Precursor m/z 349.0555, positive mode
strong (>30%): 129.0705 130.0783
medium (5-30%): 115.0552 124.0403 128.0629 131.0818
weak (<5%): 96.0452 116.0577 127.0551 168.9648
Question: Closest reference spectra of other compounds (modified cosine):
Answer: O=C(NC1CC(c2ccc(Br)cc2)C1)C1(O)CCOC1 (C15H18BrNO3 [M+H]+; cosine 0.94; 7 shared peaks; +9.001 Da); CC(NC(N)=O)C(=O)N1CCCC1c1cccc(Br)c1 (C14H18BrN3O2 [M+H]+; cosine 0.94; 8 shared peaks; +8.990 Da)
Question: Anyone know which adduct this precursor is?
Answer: [M+H]+
Question: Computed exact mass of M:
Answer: 348.0473
Question: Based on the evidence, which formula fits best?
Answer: C16H17BrN2O2
Question: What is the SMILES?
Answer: CCc1nc(C(=O)NC2CC(c3ccc(Br)cc3)C2)co1
Question: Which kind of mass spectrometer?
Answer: Bruker timsTOF Pro 2
Question: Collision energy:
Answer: 40 eV
Question: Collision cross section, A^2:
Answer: 184.0
